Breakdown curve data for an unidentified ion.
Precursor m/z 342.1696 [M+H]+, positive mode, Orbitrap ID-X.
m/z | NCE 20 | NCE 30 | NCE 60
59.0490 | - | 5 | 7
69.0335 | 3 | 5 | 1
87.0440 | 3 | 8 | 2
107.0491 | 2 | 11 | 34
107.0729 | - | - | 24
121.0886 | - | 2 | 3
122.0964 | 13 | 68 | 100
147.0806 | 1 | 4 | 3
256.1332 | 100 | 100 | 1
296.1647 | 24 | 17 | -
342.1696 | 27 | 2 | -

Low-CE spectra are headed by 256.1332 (C16H18NO2+); high-CE spectra are headed by 122.0964 (C8H12N+).
{"fragments": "296.1647 C19H22NO2+; 256.1332 C16H18NO2+; 122.0964 C8H12N+; 107.0729 C7H9N+; 107.0491 C7H7O+", "formula": "C20H23NO4", "smiles": "Cc1cc(C)cc(NC(=O)Cc2ccc(OC(C)(C)C(=O)O)cc2)c1", "name": "Efaproxiral"}
